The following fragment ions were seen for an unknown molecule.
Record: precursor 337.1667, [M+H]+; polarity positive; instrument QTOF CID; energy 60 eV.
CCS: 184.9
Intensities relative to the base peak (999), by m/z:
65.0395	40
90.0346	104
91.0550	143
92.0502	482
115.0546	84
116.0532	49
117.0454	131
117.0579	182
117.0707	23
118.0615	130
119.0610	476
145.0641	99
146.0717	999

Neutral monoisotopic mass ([M+H]+): 337.1667 - 1.0073 = 336.1594 Da
Accurate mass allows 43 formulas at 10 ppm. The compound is C19H20N4O2 (+2.4 ppm, 12 rings plus double bonds).
Proposed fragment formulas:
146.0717 C8H8N3+, loss of C11H13NO2
145.0641 C10H9O+, loss of C9H12N4O
117.0579 C8H7N+, loss of C11H14N3O2
117.0454 C7H5N2+, loss of C12H16N2O2
115.0546 C9H7+, loss of C10H14N4O2
92.0502 C6H6N+, loss of C13H15N3O2
91.0550 C7H7+, loss of C12H14N4O2
90.0346 C6H4N+, loss of C13H17N3O2
Pieces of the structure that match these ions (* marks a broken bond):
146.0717 *Cn1ncc2cc(C)cnc21
145.0641 *CC(C*)(OC)c1ccccc1
All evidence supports C19H20N4O2 with the connectivity COC1(c2ccccc2)CN(C(=O)Cn2ncc3cc(C)cnc32)C1.
